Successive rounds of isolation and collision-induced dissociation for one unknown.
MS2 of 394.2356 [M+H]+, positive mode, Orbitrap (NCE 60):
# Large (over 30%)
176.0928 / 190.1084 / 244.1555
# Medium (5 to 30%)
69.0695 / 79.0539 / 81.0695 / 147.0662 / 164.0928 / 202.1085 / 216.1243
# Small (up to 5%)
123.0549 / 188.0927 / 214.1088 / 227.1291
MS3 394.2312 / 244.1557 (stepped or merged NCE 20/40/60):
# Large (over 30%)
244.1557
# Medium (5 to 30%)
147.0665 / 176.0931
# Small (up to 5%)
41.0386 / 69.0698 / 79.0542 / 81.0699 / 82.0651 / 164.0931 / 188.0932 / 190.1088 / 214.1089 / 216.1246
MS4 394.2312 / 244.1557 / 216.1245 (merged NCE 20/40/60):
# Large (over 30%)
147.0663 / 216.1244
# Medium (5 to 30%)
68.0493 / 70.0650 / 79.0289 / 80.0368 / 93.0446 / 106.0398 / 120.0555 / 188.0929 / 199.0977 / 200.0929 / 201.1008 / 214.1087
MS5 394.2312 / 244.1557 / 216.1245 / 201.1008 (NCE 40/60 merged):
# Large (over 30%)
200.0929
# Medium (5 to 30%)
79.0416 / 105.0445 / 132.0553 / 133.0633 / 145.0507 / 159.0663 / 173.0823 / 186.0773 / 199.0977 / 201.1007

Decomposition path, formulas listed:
C21H28N7O+, minus C8H10N2O gives C13H18N5+, minus C2H4 gives C11H14N5+, minus CH3 gives C10H11N5+
Formula: C21H27N7O
Smiles: Cc1nc(N2CCC(COc3cc(C4CCC4)ncn3)CC2)c2cnn(C)c2n1
